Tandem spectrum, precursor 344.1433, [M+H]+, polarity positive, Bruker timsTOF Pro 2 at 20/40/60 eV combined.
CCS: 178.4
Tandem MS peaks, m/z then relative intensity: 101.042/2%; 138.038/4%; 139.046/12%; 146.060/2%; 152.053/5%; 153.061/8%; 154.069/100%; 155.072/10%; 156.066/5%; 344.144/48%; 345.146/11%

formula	C18H21N3O2S
smiles	CC(Oc1ccccc1C#N)C(=O)NCCc1nc(CC)c(C)s1
name	2-(2-cyanophenoxy)-N-[2-(4-ethyl-5-methyl-1,3-thiazol-2-yl)ethyl]propanamide
